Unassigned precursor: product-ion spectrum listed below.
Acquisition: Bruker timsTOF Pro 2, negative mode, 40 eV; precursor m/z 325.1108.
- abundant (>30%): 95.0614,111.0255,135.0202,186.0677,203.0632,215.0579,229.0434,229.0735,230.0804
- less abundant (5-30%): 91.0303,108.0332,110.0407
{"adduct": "[M-H]-", "formula": "C17H15FN4O2", "smiles": "Cc1c(C(=O)Nc2ccc(Oc3cccc(F)c3)nc2)cnn1C"}
